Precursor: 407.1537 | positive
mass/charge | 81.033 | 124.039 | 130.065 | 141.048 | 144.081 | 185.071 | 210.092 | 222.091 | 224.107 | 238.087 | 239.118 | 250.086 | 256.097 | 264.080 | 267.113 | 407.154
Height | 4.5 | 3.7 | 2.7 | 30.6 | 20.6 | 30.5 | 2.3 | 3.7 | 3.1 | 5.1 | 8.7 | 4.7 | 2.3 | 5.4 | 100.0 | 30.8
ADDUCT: [M+H]+
FORMULA: C22H22N4O2S
DIAGNOSTIC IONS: 130.065 = indolylmethyl (quinolinium)
SMILES: Cc1cc(C)nc(SCc2ccc(C(=O)NCCc3c[nH]c4ccccc34)o2)n1
INSTRUMENT: Orbitrap ID-X
COLLISION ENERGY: NCE 20
